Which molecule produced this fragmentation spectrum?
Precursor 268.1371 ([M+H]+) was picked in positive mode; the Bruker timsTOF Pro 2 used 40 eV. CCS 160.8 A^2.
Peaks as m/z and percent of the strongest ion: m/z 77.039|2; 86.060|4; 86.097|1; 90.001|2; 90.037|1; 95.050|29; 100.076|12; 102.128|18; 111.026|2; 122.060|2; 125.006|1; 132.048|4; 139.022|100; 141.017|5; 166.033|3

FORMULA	C14H21NO2S
GROUPS	amide; phenol; thioether; benzene ring
SMILES	CC(C)N(C(=O)CSc1ccc(O)cc1)C(C)C
